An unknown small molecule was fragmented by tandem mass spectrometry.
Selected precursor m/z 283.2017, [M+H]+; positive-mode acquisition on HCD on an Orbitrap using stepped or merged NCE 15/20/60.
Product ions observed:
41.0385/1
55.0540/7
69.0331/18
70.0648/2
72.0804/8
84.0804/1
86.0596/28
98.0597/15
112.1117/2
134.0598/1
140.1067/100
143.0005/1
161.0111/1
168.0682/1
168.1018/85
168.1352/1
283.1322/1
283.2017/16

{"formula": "C15H26N2O3", "groups": "amide; lactam; alcohol", "smiles": "CC(C)C(C(=O)NC1CCC(O)CC1)N1CCCC1=O"}
